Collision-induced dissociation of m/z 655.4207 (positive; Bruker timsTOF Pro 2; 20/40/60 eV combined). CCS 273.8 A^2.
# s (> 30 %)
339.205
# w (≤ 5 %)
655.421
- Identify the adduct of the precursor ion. [2M+Na]+
- MONOISOTOPIC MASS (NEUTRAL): 316.2151
- So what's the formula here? C19H28N2O2
- Main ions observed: 339.205 C19H28N2NaO2+
